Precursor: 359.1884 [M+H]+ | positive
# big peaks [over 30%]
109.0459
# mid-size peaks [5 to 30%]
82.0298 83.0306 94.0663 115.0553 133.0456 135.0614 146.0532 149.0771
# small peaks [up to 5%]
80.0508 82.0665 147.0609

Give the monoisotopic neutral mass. 358.1805. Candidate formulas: C18H30O5S (-0.8 ppm), C19H23FN4O2 (+1.7 ppm), C11H30N6O3S2 (-2.7 ppm), C14H30O10 (-7.7 ppm), C9H27FN10S2 (-9.6 ppm); 62 CHNOPSFCl formulas within 10 ppm. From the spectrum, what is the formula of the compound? C19H23FN4O2. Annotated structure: CC1(Cn2cc(C(=O)N3CCC(Cc4ccc(F)cc4)C3)nn2)COC1. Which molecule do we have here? 4-{3-[(4-fluorophenyl)methyl]pyrrolidine-1-carbonyl}-1-[(3-methyloxetan-3-yl)methyl]-1H-1,2,3-triazole. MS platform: Bruker timsTOF Pro 2. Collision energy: 60 eV. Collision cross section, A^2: 182.1.
